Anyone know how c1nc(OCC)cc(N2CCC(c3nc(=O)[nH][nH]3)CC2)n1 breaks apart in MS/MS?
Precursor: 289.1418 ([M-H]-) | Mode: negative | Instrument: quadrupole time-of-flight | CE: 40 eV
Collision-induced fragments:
strong, above 30% of base peak: 138.067 [C6H8N3O-] / 110.036 [C4H4N3O-] / 109.028
medium, 5-30%: 289.143 [C13H17N6O2-] / 261.111 [C11H13N6O2-] / 150.067 [C7H8N3O-] / 136.052 [C6H6N3O-] / 122.036 [C5H4N3O-]
weak, below 5%: 203.094 / 164.083 [C8H10N3O-] / 148.052 [C7H6N3O-] / 134.036 [C6H4N3O-] / 124.053 [C5H6N3O-]
